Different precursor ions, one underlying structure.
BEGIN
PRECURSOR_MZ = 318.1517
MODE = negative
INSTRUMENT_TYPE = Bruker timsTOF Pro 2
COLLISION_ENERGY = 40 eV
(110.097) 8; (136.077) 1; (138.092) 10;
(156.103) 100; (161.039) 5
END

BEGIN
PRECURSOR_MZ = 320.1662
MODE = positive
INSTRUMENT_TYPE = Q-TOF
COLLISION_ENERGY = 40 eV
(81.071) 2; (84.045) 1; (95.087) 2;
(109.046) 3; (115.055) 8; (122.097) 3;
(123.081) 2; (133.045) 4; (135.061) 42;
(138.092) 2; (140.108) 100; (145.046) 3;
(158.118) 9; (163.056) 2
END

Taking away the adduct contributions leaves 319.1590 from 318.1517 as [M-H]-, 319.1589 from 320.1662 as [M+H]+.
Question: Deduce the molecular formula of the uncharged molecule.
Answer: C18H22FNO3
Question: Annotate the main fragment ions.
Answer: from the [M+H]+ precursor, 158.118 C8H16NO2+; 140.108 C8H14NO+; 135.061 C9H8F+; 133.045 C9H6F+; 109.046 C7H6F+
Question: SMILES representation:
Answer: O=C(O)CCC1CCCCN1C(=O)CC=Cc1ccc(F)cc1
